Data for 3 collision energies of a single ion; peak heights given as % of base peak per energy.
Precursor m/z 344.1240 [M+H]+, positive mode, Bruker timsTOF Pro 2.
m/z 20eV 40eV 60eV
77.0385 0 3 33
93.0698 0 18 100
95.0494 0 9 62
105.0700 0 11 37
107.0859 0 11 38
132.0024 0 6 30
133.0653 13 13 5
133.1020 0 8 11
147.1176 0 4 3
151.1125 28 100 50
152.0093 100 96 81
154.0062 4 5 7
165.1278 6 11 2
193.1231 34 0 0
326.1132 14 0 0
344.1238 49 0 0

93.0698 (C7H9+) becomes the base peak at high energy, while 152.0093 (C3H4F2N3S+) holds that role at low energy.
- Top-ranked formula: C15H19F2N3O2S
- Give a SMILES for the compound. O=C(CC12CC3CC(CC(O)(C3)C1)C2)Nc1nnc(C(F)F)s1
